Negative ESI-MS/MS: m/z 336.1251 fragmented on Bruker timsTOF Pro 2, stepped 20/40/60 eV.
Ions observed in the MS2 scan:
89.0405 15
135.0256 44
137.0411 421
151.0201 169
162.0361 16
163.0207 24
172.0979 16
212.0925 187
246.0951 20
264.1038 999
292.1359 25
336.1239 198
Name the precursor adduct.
[M-H]-
What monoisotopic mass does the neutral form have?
337.1326
Precursor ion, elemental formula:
C17H19FNO5-
Which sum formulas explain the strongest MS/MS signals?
264.1038 C14H15FNO3-, 212.0925 C10H14NO4-, 151.0201 C8H4FO2-, 137.0411 C8H6FO-, 135.0256 C8H4FO-
m/z 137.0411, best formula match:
C8H6FO-
Which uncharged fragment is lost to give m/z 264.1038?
C3H4O2
Top-ranked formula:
C17H20FNO5
Total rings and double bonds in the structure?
8
Key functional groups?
carboxylic acid; amide; benzene ring; aryl fluoride
SMILES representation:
c12cccc(F)c1OC(C(=O)N(CCC(=O)O)CC1CCCO1)C2
